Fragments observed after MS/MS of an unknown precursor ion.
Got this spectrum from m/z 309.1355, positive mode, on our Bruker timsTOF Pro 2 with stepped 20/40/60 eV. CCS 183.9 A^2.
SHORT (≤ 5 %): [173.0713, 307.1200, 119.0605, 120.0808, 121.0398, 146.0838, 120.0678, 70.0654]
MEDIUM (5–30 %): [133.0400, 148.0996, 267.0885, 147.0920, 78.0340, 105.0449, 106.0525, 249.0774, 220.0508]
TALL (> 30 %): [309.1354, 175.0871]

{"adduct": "[M+H]+", "formula": "C17H16N4O2", "smiles": "N#Cc1ccc(O)c(NC(=O)c2ccc(N3CCCC3)nc2)c1"}
